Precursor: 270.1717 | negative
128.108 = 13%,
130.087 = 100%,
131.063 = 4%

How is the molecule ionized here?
[M-H]-
Monoisotopic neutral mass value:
271.1784
Candidate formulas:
C14H25NO4 (+2.3 ppm), C15H21N5 (-2.7 ppm), C7H22FN7O3 (+8.0 ppm), C14H26ClN3 (-9.4 ppm); 6 CHNOPSFCl formulas within 10 ppm
Formula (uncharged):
C14H25NO4
Note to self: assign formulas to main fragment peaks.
130.087 C6H12NO2-, 128.108 C7H14NO-
Detected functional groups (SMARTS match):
carboxylic acid, amide
Please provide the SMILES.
CC1CCC(CCC(=O)NC(C(=O)O)C(C)(C)C)O1
Best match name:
3,3-dimethyl-2-[3-(5-methyloxolan-2-yl)propanamido]butanoic acid
Instrument:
Bruker timsTOF Pro 2
CE:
60 eV
Collision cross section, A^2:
170.4
